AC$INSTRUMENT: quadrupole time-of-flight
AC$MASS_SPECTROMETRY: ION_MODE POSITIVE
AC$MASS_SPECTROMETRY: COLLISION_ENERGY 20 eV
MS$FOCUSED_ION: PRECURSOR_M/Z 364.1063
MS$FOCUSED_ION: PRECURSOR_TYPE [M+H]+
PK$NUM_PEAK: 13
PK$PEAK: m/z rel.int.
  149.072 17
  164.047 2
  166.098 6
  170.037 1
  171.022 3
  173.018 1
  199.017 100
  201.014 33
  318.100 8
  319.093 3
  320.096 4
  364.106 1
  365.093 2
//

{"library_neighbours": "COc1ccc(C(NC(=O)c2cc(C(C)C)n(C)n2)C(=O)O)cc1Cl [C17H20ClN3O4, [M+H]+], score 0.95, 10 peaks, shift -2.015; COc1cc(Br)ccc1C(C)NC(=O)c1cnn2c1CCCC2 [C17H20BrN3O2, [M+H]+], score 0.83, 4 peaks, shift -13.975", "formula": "C17H18ClN3O4", "smiles": "COc1ccc(C(NC(=O)c2cc(C3CC3)n(C)n2)C(=O)O)cc1Cl"}
